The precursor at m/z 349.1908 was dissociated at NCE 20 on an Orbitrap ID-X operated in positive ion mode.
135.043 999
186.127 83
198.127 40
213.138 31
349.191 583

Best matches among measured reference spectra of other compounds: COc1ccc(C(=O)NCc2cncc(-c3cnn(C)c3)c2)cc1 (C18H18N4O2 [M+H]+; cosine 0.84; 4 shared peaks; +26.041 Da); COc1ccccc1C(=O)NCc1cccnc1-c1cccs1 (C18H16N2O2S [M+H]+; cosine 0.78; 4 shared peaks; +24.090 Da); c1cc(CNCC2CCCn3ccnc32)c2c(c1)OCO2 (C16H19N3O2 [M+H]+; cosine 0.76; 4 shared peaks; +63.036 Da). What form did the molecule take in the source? [M+H]+. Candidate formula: C22H24N2O2. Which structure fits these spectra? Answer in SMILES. CCCn1cc2c3c(cccc31)CN(C(=O)c1ccc(OC)cc1)CC2.
